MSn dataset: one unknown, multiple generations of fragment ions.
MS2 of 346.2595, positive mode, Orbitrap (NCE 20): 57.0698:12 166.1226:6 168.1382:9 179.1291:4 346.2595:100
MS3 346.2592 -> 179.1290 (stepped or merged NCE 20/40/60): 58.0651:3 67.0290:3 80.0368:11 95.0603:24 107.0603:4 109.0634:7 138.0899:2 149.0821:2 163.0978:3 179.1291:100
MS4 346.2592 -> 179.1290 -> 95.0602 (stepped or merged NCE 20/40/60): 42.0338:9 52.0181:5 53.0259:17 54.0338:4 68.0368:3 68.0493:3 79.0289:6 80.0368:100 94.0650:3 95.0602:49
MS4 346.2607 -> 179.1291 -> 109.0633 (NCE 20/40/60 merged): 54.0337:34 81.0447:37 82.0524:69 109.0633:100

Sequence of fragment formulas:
C19H32N5O+ -(C10H17NO)-> C9H15N4+ -(C4H8N)-> C5H7N3+
ADDUCT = [M+H]+
FORMULA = C19H31N5O
SMILES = CN(C)c1cc(N(C2CC2)C2CCN(C(=O)C(C)(C)C)CC2)ncn1
